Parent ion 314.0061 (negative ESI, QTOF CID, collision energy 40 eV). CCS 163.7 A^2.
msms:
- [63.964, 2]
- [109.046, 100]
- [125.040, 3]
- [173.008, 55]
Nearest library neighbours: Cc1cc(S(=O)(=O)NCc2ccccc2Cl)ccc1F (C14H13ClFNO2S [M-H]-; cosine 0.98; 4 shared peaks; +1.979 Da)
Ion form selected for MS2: [M-H]-
Identify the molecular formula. C13H11ClFNO3S
Product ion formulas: 173.008 C7H6FO2S-; 109.046 C7H6F-
Please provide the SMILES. Cc1cc(S(=O)(=O)Nc2cc(Cl)ccc2O)ccc1F
